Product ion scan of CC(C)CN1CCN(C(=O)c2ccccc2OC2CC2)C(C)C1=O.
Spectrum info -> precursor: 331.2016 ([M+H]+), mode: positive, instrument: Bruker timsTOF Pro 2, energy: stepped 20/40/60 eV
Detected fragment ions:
> 30 %: 115.0548,211.1812 | 5–30 %: 91.0549,100.1128,105.0705,117.0701,133.0652,161.0602,183.1861,204.1025,331.2026 | ≤ 5 %: 77.0392,84.0816,98.0607,121.0288,133.0289,154.1232,163.0739,171.1496,260.1651
CCS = 182.0
